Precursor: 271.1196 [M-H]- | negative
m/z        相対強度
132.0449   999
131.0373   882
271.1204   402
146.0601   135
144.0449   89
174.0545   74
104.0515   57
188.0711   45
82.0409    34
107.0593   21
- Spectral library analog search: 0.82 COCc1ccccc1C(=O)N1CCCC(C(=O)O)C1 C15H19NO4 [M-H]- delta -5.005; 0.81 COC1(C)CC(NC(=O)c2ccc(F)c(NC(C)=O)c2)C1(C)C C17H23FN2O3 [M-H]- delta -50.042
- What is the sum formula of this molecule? C14H16N4O2
- Connectivity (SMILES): Cc1cn(CC(O)COc2cccc3[nH]ccc23)nn1
- Which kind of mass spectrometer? Bruker timsTOF Pro 2
- Energy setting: 20/40/60 eV combined
- CCS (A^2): 157.2
